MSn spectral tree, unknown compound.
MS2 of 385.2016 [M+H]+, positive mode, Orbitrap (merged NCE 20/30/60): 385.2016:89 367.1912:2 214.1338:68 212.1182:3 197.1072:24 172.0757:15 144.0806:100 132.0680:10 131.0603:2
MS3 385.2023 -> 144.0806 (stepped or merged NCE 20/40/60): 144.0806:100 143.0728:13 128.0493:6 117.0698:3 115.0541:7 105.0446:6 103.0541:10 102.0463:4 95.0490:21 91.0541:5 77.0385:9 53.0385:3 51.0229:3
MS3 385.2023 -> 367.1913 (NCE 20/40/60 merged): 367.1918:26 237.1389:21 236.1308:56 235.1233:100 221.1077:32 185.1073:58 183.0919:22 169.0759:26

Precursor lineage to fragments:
C24H25N4O+ -(C14H15N3O)-> C10H10N+
C24H25N4O+ -(H2O)-> C24H23N4+
Which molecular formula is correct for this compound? C24H24N4O
Putative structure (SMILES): c1ccc2c(CC(=O)N3CCC(c4ccc5cccnc5n4)CC3)cn(C)c2c1
Assigned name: 2-(1-methyl-1H-indol-3-yl)-1-[4-(1,8-naphthyridin-2-yl)piperidin-1-yl]ethan-1-one
